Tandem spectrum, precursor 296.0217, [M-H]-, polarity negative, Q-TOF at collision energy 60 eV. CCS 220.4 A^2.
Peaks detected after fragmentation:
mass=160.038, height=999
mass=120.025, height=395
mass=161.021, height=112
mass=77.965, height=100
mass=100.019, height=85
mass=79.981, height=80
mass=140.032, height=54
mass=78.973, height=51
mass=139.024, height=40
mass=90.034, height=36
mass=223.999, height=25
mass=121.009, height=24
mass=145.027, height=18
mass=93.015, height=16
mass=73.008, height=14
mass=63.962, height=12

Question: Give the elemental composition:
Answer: C10H10F3NO4S
Question: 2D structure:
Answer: O=C(O)CCNS(=O)(=O)c1cccc(C(F)(F)F)c1
Question: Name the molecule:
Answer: 3-[3-(trifluoromethyl)benzenesulfonamido]propanoic acid
